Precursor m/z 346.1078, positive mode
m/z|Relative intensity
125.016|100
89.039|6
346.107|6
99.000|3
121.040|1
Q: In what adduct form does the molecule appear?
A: [M+H]+
Q: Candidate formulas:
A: C16H16ClN5O2 (+3.7 ppm), C11H13F6N5O (-5.5 ppm), C13H20ClN5O2S (-6.1 ppm), C17H11N7O2 (+9.0 ppm); 77 CHNOPSFCl formulas within 10 ppm
Q: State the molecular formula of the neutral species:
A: C16H16ClN5O2
Q: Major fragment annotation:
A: 125.016 C7H6Cl+; 89.039 C7H5+
Q: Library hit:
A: 1-[(4-chlorophenyl)methoxy]-3-[5-(pyridin-2-yl)-1H-1,2,3,4-tetrazol-1-yl]propan-2-ol
Q: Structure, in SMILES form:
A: OC(COCc1ccc(Cl)cc1)Cn1nnnc1-c1ccccn1
Q: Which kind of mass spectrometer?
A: Bruker timsTOF Pro 2
Q: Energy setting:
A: stepped 20/40/60 eV
